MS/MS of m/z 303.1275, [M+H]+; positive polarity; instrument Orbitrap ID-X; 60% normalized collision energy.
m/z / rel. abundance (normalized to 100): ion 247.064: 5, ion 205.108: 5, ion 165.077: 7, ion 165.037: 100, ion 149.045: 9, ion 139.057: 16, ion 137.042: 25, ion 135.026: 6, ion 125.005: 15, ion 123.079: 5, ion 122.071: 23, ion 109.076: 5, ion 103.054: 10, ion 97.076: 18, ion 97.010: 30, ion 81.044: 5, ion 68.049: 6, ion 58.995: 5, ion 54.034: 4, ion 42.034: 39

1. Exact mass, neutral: 302.1201
2. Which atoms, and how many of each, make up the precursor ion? C15H19N4OS+
3. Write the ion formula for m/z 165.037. C9H9OS+
4. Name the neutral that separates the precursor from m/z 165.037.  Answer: C6H10N4
5. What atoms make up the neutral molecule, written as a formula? C15H18N4OS
6. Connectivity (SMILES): Cc1nn(C)cc1C=NNC(=O)c1csc2c1CCCC2
